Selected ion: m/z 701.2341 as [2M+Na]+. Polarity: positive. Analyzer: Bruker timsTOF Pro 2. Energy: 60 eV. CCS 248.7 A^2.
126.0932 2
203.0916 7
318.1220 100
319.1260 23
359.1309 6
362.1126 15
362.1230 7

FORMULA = C18H17N3O4
FRAGMENTS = 318.1220 C17H17N3NaO2+
GROUPS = carboxylic acid; amide; lactam; benzene ring; pyridine
SMILES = O=C(NC1CCN(Cc2ccccc2)C1=O)c1ccc(C(=O)O)nc1
